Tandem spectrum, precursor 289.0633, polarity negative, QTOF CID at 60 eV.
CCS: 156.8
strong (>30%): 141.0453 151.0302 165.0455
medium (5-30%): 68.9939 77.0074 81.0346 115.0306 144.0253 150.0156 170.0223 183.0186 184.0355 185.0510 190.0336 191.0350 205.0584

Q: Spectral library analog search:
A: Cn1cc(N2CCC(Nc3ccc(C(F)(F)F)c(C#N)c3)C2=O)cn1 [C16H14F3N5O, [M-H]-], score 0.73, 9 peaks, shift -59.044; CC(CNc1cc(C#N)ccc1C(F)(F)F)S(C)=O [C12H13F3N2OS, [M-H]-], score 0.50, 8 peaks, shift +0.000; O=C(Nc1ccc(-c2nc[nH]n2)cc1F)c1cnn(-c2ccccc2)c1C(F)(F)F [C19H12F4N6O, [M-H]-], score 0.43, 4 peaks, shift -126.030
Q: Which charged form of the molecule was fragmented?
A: [M-H]-
Q: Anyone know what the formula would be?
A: C12H13F3N2OS
Q: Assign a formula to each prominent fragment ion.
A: 190.0336 C10H8NOS-, 185.0510 C11H6FN2-, 183.0186 C8H2F3N2-, 170.0223 C8H3F3N-, 150.0156 C8H2F2N-, 141.0453 C9H5N2-, 115.0306 C7H3N2-, 77.0074 C2H5OS-
Q: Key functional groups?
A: aniline nitrogen, nitrile, benzene ring, trifluoromethyl
Q: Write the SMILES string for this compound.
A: CC(CS(C)=O)Nc1cc(C#N)ccc1C(F)(F)F
